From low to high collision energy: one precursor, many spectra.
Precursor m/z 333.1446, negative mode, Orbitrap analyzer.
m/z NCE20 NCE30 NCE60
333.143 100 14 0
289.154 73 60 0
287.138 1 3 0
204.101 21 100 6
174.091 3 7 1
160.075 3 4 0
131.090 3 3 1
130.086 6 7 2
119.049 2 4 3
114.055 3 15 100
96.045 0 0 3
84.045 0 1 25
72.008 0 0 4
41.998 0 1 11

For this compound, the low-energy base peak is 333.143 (C17H21N2O5-) and the high-energy base peak is 114.055 (C5H8NO2-).
ADDUCT	[M-H]-
FRAGMENTS	289.154 C16H21N2O3-; 204.101 C12H14NO2-; 114.055 C5H8NO2-; 84.045 C4H6NO-; 41.998 CNO-
FORMULA	C17H22N2O5
SMILES	C1(C(=O)NCc2ccc(C(=O)NC(CC)C(=O)O)cc2)CCCO1
